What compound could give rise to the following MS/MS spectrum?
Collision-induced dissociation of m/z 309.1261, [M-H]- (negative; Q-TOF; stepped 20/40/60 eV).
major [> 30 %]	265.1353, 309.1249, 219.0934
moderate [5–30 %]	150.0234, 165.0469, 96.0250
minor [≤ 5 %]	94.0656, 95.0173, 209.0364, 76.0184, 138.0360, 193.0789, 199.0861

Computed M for [M-H]-: 309.1261 + 1.0073 = 310.1334
formula_candidates=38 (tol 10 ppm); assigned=C15H19FN2O4; error=+1.6 ppm; rdbe=7
Identify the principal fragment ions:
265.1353 C14H18FN2O2-, loss of carbon dioxide (CO2)
219.0934 C12H12FN2O-, loss of C3H6O3
165.0469 C8H6FN2O-, loss of C7H12O3
150.0234 C7H3FN2O-, loss of C8H15O3
96.0250 C5H3FN-, loss of C10H15NO4
94.0656 C6H8N-, loss of C9H10FNO4
Bond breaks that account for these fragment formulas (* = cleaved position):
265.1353 *C1(NC(=O)c2ccc(F)cn2)CC(OCC)C1(C)C
219.0934 *C1CC(*)(NC(=O)c2ccc(F)cn2)C1(C)C
96.0250 *c1ccc(F)cn1
The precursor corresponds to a C15H19FN2O4 species with structure CCOC1CC(NC(=O)c2ccc(F)cn2)(C(=O)O)C1(C)C.
Note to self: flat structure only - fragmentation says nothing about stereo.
